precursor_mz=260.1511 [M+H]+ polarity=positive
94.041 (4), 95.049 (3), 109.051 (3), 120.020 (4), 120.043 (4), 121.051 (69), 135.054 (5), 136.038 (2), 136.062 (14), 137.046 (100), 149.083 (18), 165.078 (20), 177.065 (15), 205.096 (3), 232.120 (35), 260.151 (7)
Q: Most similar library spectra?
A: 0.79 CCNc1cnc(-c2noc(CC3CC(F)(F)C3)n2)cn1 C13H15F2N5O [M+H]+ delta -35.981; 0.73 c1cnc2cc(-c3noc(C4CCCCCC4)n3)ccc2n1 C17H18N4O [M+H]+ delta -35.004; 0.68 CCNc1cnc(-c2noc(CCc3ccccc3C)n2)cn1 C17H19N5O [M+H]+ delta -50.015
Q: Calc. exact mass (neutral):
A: 259.1433
Q: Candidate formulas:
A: C13H17N5O (+2.0 ppm), C13H25NS2 (+3.8 ppm), C11H22N3O2P (-4.4 ppm), C7H19F2N5O3 (-6.8 ppm), C8H17F4N5 (+7.0 ppm); 8 CHNOPSFCl formulas within 10 ppm
Q: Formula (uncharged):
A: C13H17N5O
Q: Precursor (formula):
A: C13H18N5O+
Q: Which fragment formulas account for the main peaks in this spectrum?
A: 232.120 C11H14N5O+, 177.065 C7H7N5O+, 121.051 C5H5N4+
Q: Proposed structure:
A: CCNc1cnc(-c2noc(CC3(C)CC3)n2)cn1
Q: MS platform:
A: Bruker timsTOF Pro 2
Q: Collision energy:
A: 40 eV
Q: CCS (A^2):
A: 172.1
